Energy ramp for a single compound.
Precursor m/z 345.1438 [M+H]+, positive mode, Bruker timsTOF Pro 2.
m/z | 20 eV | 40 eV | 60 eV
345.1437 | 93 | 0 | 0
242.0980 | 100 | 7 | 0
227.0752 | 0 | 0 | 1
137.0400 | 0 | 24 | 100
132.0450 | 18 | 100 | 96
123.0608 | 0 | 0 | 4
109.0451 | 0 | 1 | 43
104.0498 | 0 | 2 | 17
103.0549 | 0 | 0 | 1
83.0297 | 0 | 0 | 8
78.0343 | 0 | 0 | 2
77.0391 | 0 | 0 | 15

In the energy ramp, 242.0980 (C15H13FNO+) starts as the base peak and 137.0400 (C8H6FO+) ends as it.
Q: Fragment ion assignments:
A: 242.0980 C15H13FNO+; 137.0400 C8H6FO+; 132.0450 C8H6NO+; 109.0451 C7H6F+; 104.0498 C7H6N+; 77.0391 C6H5+
Q: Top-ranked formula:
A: C19H21FN2OS
Q: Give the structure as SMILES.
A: Cc1cccc(C(=O)Nc2ccccc2CN2CCSCC2)c1F
